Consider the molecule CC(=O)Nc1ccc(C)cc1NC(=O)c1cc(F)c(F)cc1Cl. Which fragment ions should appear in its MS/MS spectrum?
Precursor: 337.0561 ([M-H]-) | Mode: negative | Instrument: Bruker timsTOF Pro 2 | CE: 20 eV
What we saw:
146.981,0.10
147.056,0.91
189.067,0.42
295.046,0.12
337.056,1.00
CCS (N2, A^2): 174.3
